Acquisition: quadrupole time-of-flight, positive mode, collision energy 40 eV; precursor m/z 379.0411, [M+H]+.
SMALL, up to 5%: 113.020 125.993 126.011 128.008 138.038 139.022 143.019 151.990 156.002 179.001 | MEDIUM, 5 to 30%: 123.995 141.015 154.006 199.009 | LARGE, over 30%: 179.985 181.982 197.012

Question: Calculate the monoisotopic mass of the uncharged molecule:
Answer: 378.0331
Question: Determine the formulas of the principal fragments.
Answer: 197.012 C8H6ClN2O2+, 179.985 C8H3ClNO2+
Question: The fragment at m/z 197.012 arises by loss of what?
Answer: C8H4F2N2O
Question: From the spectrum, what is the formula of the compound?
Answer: C16H9ClF2N4O3
Question: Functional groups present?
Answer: amide, benzene ring, aryl fluoride, aryl chloride
Question: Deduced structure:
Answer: NC(=O)c1ccc(NC(=O)c2noc(-c3cc(F)ccc3F)n2)cc1Cl
